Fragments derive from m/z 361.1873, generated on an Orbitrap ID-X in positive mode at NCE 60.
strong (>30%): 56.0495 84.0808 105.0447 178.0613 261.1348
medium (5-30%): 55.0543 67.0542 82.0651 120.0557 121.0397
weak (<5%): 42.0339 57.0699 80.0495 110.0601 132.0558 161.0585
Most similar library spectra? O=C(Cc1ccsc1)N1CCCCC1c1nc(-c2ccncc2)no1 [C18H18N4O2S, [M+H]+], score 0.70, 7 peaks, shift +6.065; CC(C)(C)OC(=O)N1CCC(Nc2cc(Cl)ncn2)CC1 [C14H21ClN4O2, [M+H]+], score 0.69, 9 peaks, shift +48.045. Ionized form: [M+H]+. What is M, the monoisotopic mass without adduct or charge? 360.1798. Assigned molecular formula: C18H24N4O4. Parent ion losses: C5H8O2 (a Boc group, as isobutene + CO2) to 261.1348. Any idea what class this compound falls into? Organoheterocyclic compounds > Piperidines > Piperidinecarboxylic acids and derivatives. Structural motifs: carbamate, pyridine, piperidine. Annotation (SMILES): CC(C)(C)OC(=O)N1CCC(OCc2nc(-c3ccncc3)no2)CC1.
